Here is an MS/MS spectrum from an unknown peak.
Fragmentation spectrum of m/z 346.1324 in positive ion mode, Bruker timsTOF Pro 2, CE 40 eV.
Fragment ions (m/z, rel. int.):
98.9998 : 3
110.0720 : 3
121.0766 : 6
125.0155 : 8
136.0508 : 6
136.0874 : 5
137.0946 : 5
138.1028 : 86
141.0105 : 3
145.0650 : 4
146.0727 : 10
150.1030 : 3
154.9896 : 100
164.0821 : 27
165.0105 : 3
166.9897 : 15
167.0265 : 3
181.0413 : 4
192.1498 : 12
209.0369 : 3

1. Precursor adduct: [M+H]+
2. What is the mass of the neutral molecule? 345.1244
3. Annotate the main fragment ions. 166.9897 C8H4ClO2+, 164.0821 C8H10N3O+, 154.9896 C7H4ClO2+, 138.1028 C7H12N3+, 125.0155 C7H6Cl+
4. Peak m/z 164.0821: C8H10N3O+
5. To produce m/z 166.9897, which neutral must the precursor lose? C10H17N3
6. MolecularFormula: C18H20ClN3O2
7. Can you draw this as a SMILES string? Cn1nc2c(c1NC(=O)c1c(Cl)cccc1OCC1CC1)CCC2
